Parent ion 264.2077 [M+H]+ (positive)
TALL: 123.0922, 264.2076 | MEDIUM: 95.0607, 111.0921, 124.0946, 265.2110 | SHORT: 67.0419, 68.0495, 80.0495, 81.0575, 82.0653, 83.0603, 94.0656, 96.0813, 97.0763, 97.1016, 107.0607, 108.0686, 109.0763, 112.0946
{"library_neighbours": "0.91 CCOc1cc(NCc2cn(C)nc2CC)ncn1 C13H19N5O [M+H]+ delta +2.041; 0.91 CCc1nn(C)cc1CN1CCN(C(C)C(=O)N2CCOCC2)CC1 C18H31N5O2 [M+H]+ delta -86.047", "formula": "C15H25N3O", "precursor_ion": "C15H26N3O+", "fragments": "123.0922 C7H11N2+, 111.0921 C6H11N2+, 97.1016 C7H13+, 95.0607 C5H7N2+, 82.0653 C5H8N+", "smiles": "CCc1nn(C)cc1CNC(=O)C(C)(C)C1CCC1", "instrument": "Bruker timsTOF Pro 2", "collision_energy": "stepped 20/40/60 eV", "ccs": "170.0"}
